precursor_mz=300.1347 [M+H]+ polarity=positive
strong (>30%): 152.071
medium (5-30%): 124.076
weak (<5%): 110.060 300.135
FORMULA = C16H17N3O3
FRAGMENTS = 124.076 C7H10NO+; 110.060 C6H8NO+
SMILES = COc1ccccc1-c1noc(CCCc2ncc(C)o2)n1
INSTRUMENT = Bruker timsTOF Pro 2
COLLISION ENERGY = 20 eV
CCS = 167.5
